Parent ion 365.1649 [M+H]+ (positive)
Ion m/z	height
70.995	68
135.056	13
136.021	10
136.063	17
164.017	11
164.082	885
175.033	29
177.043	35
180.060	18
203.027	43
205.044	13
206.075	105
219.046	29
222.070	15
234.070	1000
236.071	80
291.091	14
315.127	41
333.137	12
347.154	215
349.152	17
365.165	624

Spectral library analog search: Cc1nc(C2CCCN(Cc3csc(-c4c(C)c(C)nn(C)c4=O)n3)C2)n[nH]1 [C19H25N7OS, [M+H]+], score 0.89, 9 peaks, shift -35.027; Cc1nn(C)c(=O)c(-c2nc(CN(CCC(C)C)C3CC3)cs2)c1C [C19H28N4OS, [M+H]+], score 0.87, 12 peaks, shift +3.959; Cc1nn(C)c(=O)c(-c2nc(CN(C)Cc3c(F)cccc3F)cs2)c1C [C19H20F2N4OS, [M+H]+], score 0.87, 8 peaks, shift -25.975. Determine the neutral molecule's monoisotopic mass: 364.1569. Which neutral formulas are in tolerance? C17H24N4O3S (+2.0 ppm), C23H25O2P (-4.4 ppm), C18H25N2O4P (+6.7 ppm), C15H23F3N4OS (+8.7 ppm); 77 CHNOPSFCl formulas within 10 ppm. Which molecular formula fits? C17H24N4O3S. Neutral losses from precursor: H2O (water) to 347.154. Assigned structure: COC1CC(CO)N(Cc2csc(-c3c(C)c(C)nn(C)c3=O)n2)C1. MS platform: Bruker timsTOF Pro 2. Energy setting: stepped 20/40/60 eV. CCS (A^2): 183.7.
